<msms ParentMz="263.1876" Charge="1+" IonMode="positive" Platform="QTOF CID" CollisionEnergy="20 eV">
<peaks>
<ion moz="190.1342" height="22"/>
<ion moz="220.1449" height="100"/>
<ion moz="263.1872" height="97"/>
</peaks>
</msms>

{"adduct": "[M+H]+", "neutral_mass": "262.1794", "candidate_formulas": "C11H23FN4O2 (-0.7 ppm), C13H27ClN2O (-3.3 ppm), C14H22N4O (+3.7 ppm); 8 CHNOPSFCl formulas within 10 ppm", "formula": "C14H22N4O", "precursor_ion": "C14H23N4O+", "fragments": "220.1449 C12H18N3O+; 190.1342 C11H16N3+", "smiles": "CC1CN(c2ncnc3c2CN(C)CC3)CC1CO"}
